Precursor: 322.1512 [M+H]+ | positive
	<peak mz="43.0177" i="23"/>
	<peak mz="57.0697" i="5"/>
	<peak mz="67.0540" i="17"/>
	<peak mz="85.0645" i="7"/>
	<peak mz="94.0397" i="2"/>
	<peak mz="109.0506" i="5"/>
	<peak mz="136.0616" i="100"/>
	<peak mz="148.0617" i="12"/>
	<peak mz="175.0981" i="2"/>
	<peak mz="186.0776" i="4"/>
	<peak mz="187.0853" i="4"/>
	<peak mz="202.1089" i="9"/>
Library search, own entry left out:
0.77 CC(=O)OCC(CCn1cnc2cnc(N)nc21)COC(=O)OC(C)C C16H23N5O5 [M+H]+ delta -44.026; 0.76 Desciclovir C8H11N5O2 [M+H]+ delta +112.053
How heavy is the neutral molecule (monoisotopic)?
321.1437
Formulas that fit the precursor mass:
C14H19N5O4 (+0.7 ppm), C17H18F3N3 (-4.2 ppm), C12H24N3O5P (-4.5 ppm); 17 CHNOPSFCl formulas within 5 ppm
Deduce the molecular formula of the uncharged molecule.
C14H19N5O4
Hallmark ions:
57.0697 = butyl cation
Class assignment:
Organoheterocyclic compounds > Imidazopyrimidines > Purines and purine derivatives
Annotated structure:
CC(=O)OCC(CCn1cnc2cnc(N)nc21)COC(C)=O
Library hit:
famciclovir
Which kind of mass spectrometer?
Orbitrap ID-X
Which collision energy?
NCE 60%
